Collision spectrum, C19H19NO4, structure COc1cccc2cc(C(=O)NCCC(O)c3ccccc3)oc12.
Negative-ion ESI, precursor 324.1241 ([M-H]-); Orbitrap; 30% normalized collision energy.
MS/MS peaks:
peak_mz;Abund;Ion
119.050;1000;C8H7O-
41.998;511;CNO-
147.044;499;C9H7O2-
44.014;378;CH2NO-
132.021;92;C8H4O2-
324.123;56;C19H18NO4-
